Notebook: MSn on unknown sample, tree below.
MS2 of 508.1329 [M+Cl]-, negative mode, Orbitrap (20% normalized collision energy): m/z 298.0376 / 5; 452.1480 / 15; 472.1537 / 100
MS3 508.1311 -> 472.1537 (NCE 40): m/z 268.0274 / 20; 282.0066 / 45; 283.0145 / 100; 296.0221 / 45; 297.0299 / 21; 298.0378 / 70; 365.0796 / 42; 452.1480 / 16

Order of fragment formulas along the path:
C23H25Cl2FN5O3- -(ClH)-> C23H24ClFN5O3-
{"formula": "C23H25ClFN5O3", "smiles": "CNC(=O)CN1CCC(Oc2cc3c(Nc4cccc(Cl)c4F)ncnc3cc2OC)CC1", "name": "Sapitinib"}
